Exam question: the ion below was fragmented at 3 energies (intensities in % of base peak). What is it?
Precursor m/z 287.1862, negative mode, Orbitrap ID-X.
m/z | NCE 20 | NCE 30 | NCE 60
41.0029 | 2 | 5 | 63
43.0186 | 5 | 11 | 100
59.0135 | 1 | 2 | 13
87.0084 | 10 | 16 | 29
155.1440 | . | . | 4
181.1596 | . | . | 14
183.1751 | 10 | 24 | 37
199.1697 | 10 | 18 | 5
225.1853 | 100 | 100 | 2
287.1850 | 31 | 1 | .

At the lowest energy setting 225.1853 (C14H25O2-) is the base peak; at the highest, 43.0186 (C2H3O-) is.
Adduct	[M-H]-
Fragments	225.1853 C14H25O2-, 199.1697 C12H23O2-, 183.1751 C12H23O-, 181.1596 C12H21O-, 87.0084 C3H3O3-, 59.0135 C2H3O2-, 43.0186 C2H3O-, 41.0029 C2HO-
Formula	C15H28O5
Name	2-decyl-3-hydroxypentanedioic acid
Smiles	CCCCCCCCCCC(C(=O)O)C(O)CC(=O)O
